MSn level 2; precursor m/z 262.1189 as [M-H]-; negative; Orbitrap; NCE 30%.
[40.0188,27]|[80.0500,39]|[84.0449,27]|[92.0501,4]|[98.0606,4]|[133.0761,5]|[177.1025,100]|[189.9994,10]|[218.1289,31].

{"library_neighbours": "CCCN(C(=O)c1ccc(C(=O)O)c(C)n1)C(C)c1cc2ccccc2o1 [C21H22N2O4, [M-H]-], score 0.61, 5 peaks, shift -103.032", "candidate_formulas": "C8H18ClN7O (+0.2 ppm), C7H18N7O2P (+0.8 ppm), C8H17F4N3O2 (+1.8 ppm), C11H19F2N3S (-2.3 ppm), C13H17N3O3 (-3.1 ppm); 6 CHNOPSFCl formulas within 5 ppm", "formula": "C13H17N3O3", "smiles": "O=C(O)c1cc(C2CCN(C(=O)C3CC3)CC2)[nH]n1"}
